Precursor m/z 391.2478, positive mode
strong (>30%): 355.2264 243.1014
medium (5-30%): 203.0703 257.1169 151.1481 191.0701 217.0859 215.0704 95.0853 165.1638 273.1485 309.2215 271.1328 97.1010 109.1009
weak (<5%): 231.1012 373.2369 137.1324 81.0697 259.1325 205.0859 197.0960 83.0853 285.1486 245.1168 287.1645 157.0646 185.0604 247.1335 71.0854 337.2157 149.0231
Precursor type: [M+H]+
Formulas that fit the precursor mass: C23H34O5 (-0.3 ppm), C18H35ClN4O3 (+1.9 ppm), C14H28F2N10O (-2.7 ppm), C16H31F5N4O (-3.3 ppm); 18 CHNOPSFCl formulas within 5 ppm
Which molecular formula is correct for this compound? C23H34O5
Double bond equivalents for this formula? 7
Name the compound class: Benzene and substituted derivatives / Phenoxyacetic acid derivatives
Give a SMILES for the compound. CCCCCC(O)CCC1C(O)CC2Cc3c(cccc3OCC(=O)O)CC21
Give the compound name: Treprostinil
Which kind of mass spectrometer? Orbitrap ID-X
Energy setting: 15% (normalized)
